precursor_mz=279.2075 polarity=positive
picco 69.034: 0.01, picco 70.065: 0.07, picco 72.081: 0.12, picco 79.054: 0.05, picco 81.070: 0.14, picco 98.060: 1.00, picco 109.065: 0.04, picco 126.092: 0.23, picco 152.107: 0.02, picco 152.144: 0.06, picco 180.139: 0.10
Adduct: [M+H]+
Candidate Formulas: C9H26N8S (+0.4 ppm), C16H26N2O2 (+2.9 ppm), C14H31O3P (-3.1 ppm), C13H30N2O2S (-9.3 ppm); 8 CHNOPSFCl formulas within 10 ppm
Formula: C16H26N2O2
Precursor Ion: C16H27N2O2+
Diagnostic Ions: 70.065 = pyrrolinium (proline/pyrrolidine immonium)
Smiles: O=C(C1CCC(C(=O)N2CCCC2)CC1)N1CCCC1
Name: 1-[4-(pyrrolidine-1-carbonyl)cyclohexanecarbonyl]pyrrolidine
Instrument: Bruker timsTOF Pro 2
Collision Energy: 60 eV
Ccs: 168.2
